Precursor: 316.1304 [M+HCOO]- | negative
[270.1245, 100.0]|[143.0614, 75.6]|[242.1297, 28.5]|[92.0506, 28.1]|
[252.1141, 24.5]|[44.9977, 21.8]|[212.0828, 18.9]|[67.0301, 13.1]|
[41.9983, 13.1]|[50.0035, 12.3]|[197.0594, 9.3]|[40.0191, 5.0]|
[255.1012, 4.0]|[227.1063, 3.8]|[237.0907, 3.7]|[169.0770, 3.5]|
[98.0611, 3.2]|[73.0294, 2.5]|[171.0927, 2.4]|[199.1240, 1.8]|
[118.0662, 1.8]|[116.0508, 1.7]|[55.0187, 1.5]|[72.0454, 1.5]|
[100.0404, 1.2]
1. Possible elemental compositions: C15H17N3O2 (+0.4 ppm), C10H20F3N3S (-3.0 ppm), C9H23Cl2N5 (-3.1 ppm); 9 CHNOPSFCl formulas within 5 ppm
2. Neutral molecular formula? C15H17N3O2
3. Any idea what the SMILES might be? CC(NC(=O)C1(O)CC1)c1ccc(-n2ccnc2)cc1
4. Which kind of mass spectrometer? Orbitrap ID-X, MSn scans merged into one pseudo-MS2
5. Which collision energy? NCE 15/20/40/60 merged
